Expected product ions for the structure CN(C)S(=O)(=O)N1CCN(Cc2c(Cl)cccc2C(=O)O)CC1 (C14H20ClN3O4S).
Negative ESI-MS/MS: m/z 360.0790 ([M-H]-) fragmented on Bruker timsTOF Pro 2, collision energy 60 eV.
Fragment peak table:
tall:
78.9733 123.0222 64.9705 63.9626
medium:
91.9811 108.0127 77.9656 79.9818 104.9883 77.9810
short:
77.9758 149.0396 91.9852
CCS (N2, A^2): 176.7
